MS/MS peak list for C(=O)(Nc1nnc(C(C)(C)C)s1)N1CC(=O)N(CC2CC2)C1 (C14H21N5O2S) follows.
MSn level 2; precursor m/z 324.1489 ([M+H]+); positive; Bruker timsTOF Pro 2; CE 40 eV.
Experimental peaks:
MZ <- c(84.0814, 111.0921, 127.9916, 184.0544, 213.0810)
i <- c(6, 6, 17, 100, 4)
